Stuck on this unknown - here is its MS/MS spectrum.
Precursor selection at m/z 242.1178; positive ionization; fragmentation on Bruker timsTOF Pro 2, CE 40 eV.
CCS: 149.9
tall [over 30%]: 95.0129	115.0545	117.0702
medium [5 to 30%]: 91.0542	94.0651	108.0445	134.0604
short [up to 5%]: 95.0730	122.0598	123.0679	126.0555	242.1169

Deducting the [M+H-CH3OH]+ adduct from the precursor gives 242.1178 + 31.0189 = 273.1367 Da.
Considering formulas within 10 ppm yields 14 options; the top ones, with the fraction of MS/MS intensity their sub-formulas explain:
C16H19NO3 +0.9 ppm, 100%
C13H20FNO4 -3.3 ppm, 85%
C11H20ClN5O +4.0 ppm, 84%
Going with C16H19NO3 here - most fragments fit it, +0.9 ppm off, RDBE 8.
Candidate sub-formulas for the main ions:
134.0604 C8H8NO+, loss of C7H8O
117.0702 C9H9+, loss of C6H7NO2
115.0545 C9H7+, loss of C6H9NO2
108.0445 C6H6NO+, loss of C9H10O
95.0129 C5H3O2+, loss of C10H13N
94.0651 C6H8N+, loss of C9H8O2
91.0542 C7H7+, loss of C8H9NO2; benzyl/tropylium
Verdict: N-(1-methoxy-3-phenylpropan-2-yl)-N-methylfuran-3-carboxamide, formula C16H19NO3, SMILES COCC(Cc1ccccc1)N(C)C(=O)c1ccoc1.
